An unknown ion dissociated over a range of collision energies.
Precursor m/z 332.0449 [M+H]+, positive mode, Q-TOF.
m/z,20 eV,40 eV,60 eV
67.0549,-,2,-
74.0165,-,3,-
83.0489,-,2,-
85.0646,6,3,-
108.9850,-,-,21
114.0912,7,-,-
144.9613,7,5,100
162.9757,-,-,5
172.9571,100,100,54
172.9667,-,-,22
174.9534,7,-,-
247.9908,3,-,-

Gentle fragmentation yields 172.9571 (C7H3Cl2O+) as the main ion, while stronger fragmentation makes 144.9613 (C6H3Cl2+) the main ion.
1. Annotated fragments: 172.9571 C7H3Cl2O+, 144.9613 C6H3Cl2+, 108.9850 C6H2Cl+
2. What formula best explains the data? C14H15Cl2NO4
3. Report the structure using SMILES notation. O=C(O)CN(C(=O)c1cccc(Cl)c1Cl)C1CCOCC1
4. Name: 2-[1-(2,3-dichlorophenyl)-N-(oxan-4-yl)formamido]acetic acid
